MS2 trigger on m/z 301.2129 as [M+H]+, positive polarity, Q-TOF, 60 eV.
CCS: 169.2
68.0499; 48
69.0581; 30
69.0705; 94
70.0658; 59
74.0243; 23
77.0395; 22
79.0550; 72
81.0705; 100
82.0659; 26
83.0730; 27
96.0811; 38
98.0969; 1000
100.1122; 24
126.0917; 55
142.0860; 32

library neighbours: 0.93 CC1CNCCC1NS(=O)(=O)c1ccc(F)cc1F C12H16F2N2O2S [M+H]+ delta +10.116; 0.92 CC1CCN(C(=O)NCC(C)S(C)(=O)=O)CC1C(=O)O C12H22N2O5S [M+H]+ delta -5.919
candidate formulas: C15H28N2O4 (+2.4 ppm), C18H27F3 (-2.9 ppm), C13H25FN6O (-5.9 ppm), C16H29FN2S (+6.9 ppm); 9 CHNOPSFCl formulas within 10 ppm
formula: C15H28N2O4
precursor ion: C15H29N2O4+
smiles: CCC(CC)(CNC(=O)N1CCC(C)C(C(=O)O)C1)OC
